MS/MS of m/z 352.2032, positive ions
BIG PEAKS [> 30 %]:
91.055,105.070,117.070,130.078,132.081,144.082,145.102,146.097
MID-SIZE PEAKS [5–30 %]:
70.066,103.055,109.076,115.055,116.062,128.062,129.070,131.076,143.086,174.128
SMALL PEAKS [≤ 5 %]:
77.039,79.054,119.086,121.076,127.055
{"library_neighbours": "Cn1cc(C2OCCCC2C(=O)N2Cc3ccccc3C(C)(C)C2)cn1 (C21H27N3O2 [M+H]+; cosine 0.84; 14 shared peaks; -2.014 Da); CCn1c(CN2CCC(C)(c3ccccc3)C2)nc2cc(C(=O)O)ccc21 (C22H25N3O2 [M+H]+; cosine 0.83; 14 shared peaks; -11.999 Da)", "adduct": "[M+H]+", "formula": "C21H25N3O2", "precursor_ion": "C21H26N3O2+", "groups": "amide, tertiary amine, benzene ring", "smiles": "c1c(NC(C)=O)cccc1NC(=O)CN1Cc2ccccc2CC1CC", "instrument": "Bruker timsTOF Pro 2", "collision_energy": "60 eV", "ccs": "182.8"}
